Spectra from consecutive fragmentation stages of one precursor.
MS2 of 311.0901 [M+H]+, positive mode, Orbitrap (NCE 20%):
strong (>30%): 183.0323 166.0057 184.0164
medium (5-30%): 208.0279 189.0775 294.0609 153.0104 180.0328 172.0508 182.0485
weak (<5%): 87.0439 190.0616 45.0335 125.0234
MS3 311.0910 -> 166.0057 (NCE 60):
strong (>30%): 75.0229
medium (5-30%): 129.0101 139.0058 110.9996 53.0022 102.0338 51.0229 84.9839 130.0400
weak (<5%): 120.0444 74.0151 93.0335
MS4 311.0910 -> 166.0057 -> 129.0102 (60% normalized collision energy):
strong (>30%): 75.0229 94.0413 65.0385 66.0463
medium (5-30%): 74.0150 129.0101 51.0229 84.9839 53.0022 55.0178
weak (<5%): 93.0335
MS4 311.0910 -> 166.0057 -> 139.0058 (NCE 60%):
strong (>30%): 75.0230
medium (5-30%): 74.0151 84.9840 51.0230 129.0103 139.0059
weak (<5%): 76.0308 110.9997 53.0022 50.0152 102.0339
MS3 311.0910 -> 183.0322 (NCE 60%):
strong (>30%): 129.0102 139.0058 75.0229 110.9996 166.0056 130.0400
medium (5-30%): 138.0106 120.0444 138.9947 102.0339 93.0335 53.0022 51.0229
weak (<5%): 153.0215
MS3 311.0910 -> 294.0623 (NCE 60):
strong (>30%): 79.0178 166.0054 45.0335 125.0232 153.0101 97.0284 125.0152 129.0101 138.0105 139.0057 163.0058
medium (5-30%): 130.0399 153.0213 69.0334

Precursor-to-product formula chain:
C13H16ClN4O3+ -(C5H11N3O2)-> C8H5ClNO+
C13H16ClN4O3+ -(C5H8N2O2)-> C8H8ClN2O+
C13H16ClN4O3+ -(H3N)-> C13H13ClN3O3+
1. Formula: C13H15ClN4O3
2. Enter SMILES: COCCc1nc(CNc2ccc(Cl)cc2C(N)=O)no1
